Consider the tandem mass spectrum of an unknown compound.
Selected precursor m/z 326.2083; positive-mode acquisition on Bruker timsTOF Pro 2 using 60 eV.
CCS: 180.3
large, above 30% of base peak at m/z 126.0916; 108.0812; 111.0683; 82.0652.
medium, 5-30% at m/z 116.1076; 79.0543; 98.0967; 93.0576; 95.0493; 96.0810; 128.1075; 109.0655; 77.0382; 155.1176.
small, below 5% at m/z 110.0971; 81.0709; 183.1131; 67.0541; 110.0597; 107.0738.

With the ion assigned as [M+H]+, the free molecule has mass 326.2083 - 1.0073 = 325.2010.
Mass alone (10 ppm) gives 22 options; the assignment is C16H27N3O4, error +2.7 ppm, RDBE 5.
Fragments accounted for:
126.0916 C7H12NO+, loss of C9H16N2O3
116.1076 C6H14NO+, loss of C10H14N2O3
111.0683 C6H9NO+, loss of C10H19N2O3
108.0812 C7H10N+, loss of C9H18N2O4
98.0967 C6H12N+, loss of C10H16N2O4
82.0652 C5H8N+, loss of C11H20N2O4
79.0543 C6H7+, loss of C10H21N3O4
Assign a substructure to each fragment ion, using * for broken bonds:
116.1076 *N1CCOC(C)(C)C1
111.0683 *NCC1(*)CCOCC1
Correct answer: CC1(C)CN(C(=O)CNC2C(=O)NCC23CCOCC3)CCO1 with formula C16H27N3O4
Remember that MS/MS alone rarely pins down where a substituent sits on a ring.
